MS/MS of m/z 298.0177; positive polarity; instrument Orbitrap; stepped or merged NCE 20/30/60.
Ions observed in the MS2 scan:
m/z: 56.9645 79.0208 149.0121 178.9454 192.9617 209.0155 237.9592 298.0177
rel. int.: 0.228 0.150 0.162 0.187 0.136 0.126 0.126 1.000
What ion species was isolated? [M+Na]+
Anyone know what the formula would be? C10H13NO4S2
Which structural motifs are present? carboxylic acid; sulfonamide; piperidine; thiophene
Inferred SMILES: O=C(O)C1CCCN(S(=O)(=O)c2cccs2)C1
